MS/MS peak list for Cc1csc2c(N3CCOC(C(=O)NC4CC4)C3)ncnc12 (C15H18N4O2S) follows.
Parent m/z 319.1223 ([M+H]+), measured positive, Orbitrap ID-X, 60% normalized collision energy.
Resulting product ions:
151.0321[111]
165.0479[590]
178.0432[1000]
179.0510[133]
190.0432[137]
192.0589[646]
206.0746[134]
234.0696[365]
